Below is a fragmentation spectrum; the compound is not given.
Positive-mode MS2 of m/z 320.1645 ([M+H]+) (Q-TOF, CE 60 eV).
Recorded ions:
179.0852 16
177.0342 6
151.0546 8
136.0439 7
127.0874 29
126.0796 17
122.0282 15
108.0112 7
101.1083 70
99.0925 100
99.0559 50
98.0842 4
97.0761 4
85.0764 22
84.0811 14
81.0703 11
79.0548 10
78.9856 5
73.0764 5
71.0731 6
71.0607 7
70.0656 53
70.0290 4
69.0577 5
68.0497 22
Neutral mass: 319.1566
Formula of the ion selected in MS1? C13H26N3O4S+
Which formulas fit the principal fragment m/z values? 127.0874 C6H11N2O+, 101.1083 C5H13N2+, 99.0925 C5H11N2+, 99.0559 C4H7N2O+, 70.0656 C4H8N+
Determine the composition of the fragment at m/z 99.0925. C5H11N2+
Fragment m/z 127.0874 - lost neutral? C7H15NO3S
Provide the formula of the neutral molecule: C13H25N3O4S
Rings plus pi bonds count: 3
What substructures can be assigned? sulfonamide; urea
Please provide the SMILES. CC1(C)OCCC1NC(=O)N1CCCN(S(C)(=O)=O)CC1
